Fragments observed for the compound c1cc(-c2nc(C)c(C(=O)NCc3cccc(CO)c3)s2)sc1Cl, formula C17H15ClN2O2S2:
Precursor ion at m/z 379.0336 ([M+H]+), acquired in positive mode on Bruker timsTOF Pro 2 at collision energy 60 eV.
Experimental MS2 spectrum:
70.9951 (31), 77.0386 (27, C6H5+), 91.0541 (28, C7H7+), 105.0700 (34, C8H9+), 121.0654 (25, C8H9O+), 141.0704 (57), 142.0777 (38), 143.9671 (50), 160.9284 (48), 179.9941 (41, C8H6NS2+), 181.0019 (100), 215.9677 (42)
CCS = 191.6
